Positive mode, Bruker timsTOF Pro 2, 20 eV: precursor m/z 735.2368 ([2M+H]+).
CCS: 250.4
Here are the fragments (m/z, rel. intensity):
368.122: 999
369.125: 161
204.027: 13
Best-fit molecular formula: C17H16F3N3O3. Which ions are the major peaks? 368.122 C17H17F3N3O3+. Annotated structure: c1cc(C(=O)N(C)C)ccc1NC(=O)COc1cccc(C(F)(F)F)n1.
